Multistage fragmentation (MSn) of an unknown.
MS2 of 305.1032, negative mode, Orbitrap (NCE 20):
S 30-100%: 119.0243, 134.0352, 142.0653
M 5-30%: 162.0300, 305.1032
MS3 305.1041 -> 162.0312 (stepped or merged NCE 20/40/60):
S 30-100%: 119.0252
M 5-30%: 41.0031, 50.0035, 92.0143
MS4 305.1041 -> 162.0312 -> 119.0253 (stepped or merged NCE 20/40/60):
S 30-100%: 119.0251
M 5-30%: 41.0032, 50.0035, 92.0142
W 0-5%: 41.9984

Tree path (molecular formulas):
C17H13N4O2- -(C10H9N)-> C7H4N3O2- -(CHNO)-> C6H3N2O-
Which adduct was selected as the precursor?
[M-H]-
Which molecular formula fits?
C17H14N4O2
Suggested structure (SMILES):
O=c1ccc(-c2noc(CCc3c[nH]c4ccccc34)n2)c[nH]1
What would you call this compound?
5-{5-[2-(1H-INDOL-3-YL)ETHYL]-1,2,4-OXADIAZOL-3-YL}-1,2-DIHYDROPYRIDIN-2-ONE
